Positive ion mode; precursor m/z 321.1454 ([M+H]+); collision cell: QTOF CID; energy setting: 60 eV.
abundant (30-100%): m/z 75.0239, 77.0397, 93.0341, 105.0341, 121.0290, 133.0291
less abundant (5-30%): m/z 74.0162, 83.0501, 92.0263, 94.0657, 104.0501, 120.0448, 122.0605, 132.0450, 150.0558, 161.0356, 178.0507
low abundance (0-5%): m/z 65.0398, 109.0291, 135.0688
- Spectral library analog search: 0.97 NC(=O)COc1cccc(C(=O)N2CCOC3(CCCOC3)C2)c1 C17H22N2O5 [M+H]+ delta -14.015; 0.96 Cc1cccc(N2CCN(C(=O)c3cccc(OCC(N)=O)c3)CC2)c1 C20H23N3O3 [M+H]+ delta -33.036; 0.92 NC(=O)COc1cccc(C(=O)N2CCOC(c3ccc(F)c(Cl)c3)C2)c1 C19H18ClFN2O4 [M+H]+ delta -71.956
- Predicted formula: C16H20N2O5
- Assign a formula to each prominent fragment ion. 133.0291 C8H5O2+, 121.0290 C7H5O2+, 105.0341 C7H5O+, 93.0341 C6H5O+, 77.0397 C6H5+
- Which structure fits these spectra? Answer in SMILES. NC(=O)COc1cccc(C(=O)N2CCOCC23CCOC3)c1
- Exam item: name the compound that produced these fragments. 2-(3-{2,9-dioxa-6-azaspiro[4.5]decane-6-carbonyl}phenoxy)acetamide
